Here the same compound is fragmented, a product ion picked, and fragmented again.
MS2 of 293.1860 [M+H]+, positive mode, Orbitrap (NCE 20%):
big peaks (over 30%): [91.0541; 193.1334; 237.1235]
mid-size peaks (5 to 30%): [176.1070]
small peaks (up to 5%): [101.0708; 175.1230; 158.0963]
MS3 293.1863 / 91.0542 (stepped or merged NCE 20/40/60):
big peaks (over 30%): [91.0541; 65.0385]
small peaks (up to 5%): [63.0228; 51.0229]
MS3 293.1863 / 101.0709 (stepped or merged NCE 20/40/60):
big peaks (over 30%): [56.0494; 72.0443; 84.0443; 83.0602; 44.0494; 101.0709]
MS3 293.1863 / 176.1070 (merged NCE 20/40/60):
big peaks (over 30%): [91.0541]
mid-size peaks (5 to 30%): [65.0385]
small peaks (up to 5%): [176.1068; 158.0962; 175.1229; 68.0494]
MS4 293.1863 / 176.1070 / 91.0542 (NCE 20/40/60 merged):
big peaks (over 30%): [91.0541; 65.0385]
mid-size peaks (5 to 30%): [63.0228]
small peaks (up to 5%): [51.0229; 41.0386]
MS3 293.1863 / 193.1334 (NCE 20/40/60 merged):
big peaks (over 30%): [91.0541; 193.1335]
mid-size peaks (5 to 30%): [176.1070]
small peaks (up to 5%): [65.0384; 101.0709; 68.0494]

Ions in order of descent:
C16H25N2O3+, minus C9H18N2O3 gives C7H7+
C16H25N2O3+, minus C12H16O2 gives C4H9N2O+
C16H25N2O3+, minus C5H11NO2 gives C11H14NO+, minus C4H7NO gives C7H7+
C16H25N2O3+, minus C5H8O2 gives C11H17N2O+
Q: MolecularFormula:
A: C16H24N2O3
Q: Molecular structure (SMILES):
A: CC(C)(C)OC(=O)N1CC(O)C(NCc2ccccc2)C1
